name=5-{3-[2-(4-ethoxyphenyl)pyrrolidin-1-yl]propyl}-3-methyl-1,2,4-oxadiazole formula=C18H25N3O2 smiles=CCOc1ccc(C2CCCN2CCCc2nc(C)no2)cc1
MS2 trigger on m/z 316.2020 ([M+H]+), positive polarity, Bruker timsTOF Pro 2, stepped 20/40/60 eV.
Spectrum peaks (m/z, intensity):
| mz | RelativeIntensity | assignment |
| --- | --- | --- |
| 91.054 | 235 | C7H7+ |
| 107.050 | 369 | C7H7O+ |
| 119.086 | 139 | C9H11+ |
| 125.072 | 75 | C6H9N2O+ |
| 132.058 | 143 | C7H6N3+ |
| 147.081 | 531 | C10H11O+ |
| 175.112 | 282 | C12H15O+ |
| 316.203 | 999 | C18H26N3O2+ |
CCS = 174.5
